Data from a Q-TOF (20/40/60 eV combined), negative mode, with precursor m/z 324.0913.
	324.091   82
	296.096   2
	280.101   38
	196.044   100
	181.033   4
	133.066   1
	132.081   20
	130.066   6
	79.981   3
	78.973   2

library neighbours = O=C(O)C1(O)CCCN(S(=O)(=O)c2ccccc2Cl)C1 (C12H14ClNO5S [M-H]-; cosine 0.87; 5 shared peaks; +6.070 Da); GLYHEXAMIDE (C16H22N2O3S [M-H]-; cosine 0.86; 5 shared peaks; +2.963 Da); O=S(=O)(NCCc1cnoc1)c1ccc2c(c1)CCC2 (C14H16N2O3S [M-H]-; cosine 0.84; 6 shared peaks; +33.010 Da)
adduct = [M-H]-
neutral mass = 325.0984
candidate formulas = C15H19NO5S (+0.6 ppm), C12H21Cl2N3O3 (+7.9 ppm), C13H18F3NO3S (+8.1 ppm), C9H17F2N7S2 (+9.5 ppm); 58 CHNOPSFCl formulas within 10 ppm
formula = C15H19NO5S
fragments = 280.101 C14H18NO3S-; 196.044 C9H10NO2S-; 181.033 C9H9O2S-; 79.981 H2NO2S-
smiles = O=C(O)C1(O)CCCN(S(=O)(=O)c2ccc3c(c2)CCC3)C1
name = 1-(2,3-dihydro-1H-indene-5-sulfonyl)-3-hydroxypiperidine-3-carboxylic acid
